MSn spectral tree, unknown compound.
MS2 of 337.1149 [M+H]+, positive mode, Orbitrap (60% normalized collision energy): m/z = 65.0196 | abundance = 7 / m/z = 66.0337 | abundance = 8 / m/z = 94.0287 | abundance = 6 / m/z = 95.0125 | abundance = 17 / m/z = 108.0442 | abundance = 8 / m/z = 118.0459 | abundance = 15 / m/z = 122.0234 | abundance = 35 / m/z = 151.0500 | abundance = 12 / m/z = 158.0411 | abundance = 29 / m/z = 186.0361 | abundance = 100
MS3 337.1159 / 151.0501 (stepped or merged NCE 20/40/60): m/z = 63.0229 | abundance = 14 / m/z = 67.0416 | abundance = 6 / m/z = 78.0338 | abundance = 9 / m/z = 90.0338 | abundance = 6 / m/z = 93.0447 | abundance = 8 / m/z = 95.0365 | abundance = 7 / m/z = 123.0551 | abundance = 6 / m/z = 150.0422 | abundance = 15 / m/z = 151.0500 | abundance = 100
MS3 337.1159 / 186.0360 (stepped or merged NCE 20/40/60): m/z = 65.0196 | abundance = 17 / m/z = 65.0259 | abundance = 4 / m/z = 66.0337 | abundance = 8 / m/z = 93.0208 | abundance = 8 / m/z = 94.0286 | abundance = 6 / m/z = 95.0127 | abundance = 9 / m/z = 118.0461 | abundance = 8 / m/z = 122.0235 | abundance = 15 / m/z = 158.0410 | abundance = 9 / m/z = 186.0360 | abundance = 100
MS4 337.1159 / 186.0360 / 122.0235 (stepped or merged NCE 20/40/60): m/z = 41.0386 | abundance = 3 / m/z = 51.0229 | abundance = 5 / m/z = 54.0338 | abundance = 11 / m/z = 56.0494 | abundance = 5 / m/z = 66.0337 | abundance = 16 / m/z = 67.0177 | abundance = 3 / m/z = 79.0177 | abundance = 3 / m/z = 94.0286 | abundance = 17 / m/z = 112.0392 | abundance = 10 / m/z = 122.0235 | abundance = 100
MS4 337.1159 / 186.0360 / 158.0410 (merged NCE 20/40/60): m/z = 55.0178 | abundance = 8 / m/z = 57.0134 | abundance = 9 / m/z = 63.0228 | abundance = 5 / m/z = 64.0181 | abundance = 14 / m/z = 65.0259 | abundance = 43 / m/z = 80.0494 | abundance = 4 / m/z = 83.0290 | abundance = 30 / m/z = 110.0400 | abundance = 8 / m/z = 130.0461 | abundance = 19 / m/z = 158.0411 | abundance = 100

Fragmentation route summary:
C17H16F3N2O2+, minus C10H9F3 gives C7H7N2O2+
C17H16F3N2O2+, minus C9H10FN gives C8H6F2NO2+, minus C2H2F2 gives C6H4NO2+
C17H16F3N2O2+, minus C9H10FN gives C8H6F2NO2+, minus CO gives C7H6F2NO+
formula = C17H15F3N2O2
smiles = O=C(c1ccc(OCC(F)F)nc1)N1CCC1c1cccc(F)c1
